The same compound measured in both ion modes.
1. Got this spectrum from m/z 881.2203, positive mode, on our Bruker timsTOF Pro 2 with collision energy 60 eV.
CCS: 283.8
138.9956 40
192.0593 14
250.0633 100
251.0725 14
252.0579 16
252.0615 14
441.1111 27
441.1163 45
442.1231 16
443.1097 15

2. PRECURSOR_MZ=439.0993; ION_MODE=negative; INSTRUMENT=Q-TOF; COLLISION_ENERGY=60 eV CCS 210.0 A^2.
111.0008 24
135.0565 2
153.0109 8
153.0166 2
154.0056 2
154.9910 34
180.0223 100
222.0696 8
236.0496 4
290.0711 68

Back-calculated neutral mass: 440.1065 from 881.2203 as [2M+H]+; 440.1066 from 439.0993 as [M-H]-.
{"formula": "C22H21ClN4O2S", "fragments": "from the [M-H]- precursor, 236.0496 C10H10N3O2S-, 222.0696 C12H13ClNO-, 180.0223 C9H7ClNO-, 153.0109 C8H6ClO-, 111.0008 C6H4Cl-", "smiles": "O=C(Nc1nnc(Cc2ccccc2)s1)C1CCCN(C(=O)c2ccc(Cl)cc2)C1"}
